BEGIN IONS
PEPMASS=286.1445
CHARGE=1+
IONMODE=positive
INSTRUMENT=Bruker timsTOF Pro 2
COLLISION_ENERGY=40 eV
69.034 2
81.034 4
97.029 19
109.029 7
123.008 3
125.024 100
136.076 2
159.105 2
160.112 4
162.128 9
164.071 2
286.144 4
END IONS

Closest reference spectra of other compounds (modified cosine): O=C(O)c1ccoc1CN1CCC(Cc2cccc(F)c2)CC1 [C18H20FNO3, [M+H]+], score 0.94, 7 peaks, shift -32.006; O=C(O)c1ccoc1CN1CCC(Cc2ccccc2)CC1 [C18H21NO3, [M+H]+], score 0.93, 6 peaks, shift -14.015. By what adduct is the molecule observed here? [M+H]+. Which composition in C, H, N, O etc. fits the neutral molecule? C17H19NO3. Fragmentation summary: 162.128 C11H16N+; 125.024 C6H5O3+; 97.029 C5H5O2+. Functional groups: carboxylic acid; tertiary amine; benzene ring; piperidine; furan. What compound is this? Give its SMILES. O=C(O)c1occc1CN1CCC(c2ccccc2)CC1.
